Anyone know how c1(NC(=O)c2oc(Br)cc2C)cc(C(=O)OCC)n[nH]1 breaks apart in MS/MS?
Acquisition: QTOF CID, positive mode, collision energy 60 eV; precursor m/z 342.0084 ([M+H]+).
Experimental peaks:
Abundant: 186.9396 [C6H4BrO2+] 136.0159 [C5H2N3O2+] 130.9498 [C4H4Br+]
Less abundant: 132.9652 [C4H6Br+] 115.0418 90.0342 81.0094 [C3HN2O+]
Low abundance: 146.0360 142.9502 [C5H4Br+] 118.0479 117.0457 114.0346 105.0445 82.0415 [C3H4N3+]
